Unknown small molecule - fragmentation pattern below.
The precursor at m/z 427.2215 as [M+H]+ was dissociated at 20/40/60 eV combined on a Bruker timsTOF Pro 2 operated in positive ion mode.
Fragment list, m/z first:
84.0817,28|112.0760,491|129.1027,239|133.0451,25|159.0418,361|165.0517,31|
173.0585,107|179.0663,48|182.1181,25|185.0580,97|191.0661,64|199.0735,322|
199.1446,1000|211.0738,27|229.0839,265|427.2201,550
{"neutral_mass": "426.2130", "diagnostic_ions": "84.0817 = tetrahydropyridinium (piperidine type)", "formula": "C22H29F3N2O3", "rdbe": "8", "smiles": "CC(C)C(=O)N1CCC(C(=O)NC2(c3cccc(C(F)(F)F)c3)CCOCC2)CC1"}
